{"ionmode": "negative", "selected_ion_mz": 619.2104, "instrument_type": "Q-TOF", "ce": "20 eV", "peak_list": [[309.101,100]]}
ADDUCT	[2M-H]-
FORMULA	C15H19ClN2O3
FRAGMENTS	309.101 C15H18ClN2O3-
RDBE	7
